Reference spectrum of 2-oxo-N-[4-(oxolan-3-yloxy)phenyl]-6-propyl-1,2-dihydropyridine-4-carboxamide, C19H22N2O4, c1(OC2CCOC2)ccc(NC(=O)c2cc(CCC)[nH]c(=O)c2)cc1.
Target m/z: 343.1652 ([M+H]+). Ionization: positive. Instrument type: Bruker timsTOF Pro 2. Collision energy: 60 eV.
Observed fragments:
HIGH	137.0838
MID	77.0388	91.0418	91.0544	93.0701	108.0448	109.0521	136.0758
CCS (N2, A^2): 179.4
